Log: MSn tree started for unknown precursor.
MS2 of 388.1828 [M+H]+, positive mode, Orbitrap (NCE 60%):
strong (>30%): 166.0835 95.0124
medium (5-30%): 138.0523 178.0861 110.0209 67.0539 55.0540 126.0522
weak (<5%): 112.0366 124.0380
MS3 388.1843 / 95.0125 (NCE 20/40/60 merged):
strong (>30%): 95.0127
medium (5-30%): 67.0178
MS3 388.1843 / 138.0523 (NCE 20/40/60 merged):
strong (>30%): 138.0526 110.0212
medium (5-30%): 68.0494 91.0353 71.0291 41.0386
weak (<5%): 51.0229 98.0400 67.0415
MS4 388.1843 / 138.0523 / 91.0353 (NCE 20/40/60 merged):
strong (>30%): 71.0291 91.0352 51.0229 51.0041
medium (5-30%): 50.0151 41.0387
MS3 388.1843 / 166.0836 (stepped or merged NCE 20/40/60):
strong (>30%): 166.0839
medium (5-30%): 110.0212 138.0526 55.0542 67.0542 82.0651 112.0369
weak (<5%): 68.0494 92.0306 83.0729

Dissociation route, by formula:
C18H25F3N3O3+, minus C13H22F3N3O gives C5H3O2+
C18H25F3N3O3+, minus C13H18N2O3 gives C5H7F3N+, minus CH2FN gives C4H5F2+
C18H25F3N3O3+, minus C11H14N2O3 gives C7H11F3N+
Formula: C18H24F3N3O3
Smiles: O=C(NC1CCN(C(=O)c2ccoc2)CC1)C1CCCN(CC(F)(F)F)C1
